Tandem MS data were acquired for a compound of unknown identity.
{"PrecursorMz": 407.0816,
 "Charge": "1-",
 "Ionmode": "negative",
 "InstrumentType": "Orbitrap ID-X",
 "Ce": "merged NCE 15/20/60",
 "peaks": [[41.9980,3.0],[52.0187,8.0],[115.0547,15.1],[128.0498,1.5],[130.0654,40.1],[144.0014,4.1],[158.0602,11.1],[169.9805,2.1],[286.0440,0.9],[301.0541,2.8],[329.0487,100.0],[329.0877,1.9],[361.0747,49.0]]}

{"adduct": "[M+HCOO]-", "neutral_mass": "362.0833", "diagnostic_ions": "41.9980 = cyanate", "formula": "C18H16ClFN2O3", "smiles": "c1ccc2c(c1)C(C(=O)Nc1ccc(F)c(Cl)c1)N(C(=O)OC)CC2"}
